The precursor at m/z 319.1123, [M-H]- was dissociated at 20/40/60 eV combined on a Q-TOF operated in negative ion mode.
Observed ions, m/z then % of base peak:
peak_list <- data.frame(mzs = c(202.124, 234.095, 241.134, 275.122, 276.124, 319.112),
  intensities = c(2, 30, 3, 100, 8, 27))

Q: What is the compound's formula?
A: C16H20N2O3S
Q: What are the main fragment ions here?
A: 275.122 C15H19N2OS-
Q: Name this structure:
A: 2-{[(adamantan-1-yl)formamido]methyl}-1,3-thiazole-4-carboxylic acid
Q: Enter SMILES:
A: O=C(O)c1csc(CNC(=O)C23CC4CC(CC(C4)C2)C3)n1
